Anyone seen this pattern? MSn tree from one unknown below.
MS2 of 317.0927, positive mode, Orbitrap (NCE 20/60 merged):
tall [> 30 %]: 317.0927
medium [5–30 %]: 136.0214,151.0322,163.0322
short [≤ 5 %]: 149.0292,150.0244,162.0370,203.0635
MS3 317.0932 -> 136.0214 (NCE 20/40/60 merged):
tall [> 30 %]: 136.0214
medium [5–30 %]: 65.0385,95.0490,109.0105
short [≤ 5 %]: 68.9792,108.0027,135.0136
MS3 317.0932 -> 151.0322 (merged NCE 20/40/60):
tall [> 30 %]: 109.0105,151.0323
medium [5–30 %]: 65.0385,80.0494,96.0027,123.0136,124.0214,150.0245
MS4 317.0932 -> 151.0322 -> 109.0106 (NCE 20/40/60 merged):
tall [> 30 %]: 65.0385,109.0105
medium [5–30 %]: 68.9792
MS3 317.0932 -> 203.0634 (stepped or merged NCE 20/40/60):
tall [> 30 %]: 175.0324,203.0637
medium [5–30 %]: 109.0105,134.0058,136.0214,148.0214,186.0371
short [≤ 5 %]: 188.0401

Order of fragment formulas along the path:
C14H16F3N2OS+ -(C7H10F3NO)-> C7H6NS+
C14H16F3N2OS+ -(C7H9F3O)-> C7H7N2S+ -(CH2N2)-> C6H5S+
C14H16F3N2OS+ -(C3H5F3O)-> C11H11N2S+
Q: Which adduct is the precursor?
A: [M+H]+
Q: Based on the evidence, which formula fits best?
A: C14H15F3N2OS
Q: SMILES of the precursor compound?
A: OC(C1CCN(c2nc3ccccc3s2)CC1)C(F)(F)F
